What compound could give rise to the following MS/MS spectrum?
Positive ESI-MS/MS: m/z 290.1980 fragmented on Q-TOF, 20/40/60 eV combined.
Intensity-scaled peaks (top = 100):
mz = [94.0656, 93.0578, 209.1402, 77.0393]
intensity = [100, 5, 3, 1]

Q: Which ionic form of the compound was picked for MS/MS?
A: [M+H]+
Q: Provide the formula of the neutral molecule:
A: C15H23N5O
Q: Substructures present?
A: alcohol; tertiary amine; piperidine
Q: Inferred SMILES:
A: c1(CN2CCCC(O)(Cc3nncn3C)C2)cccn1C
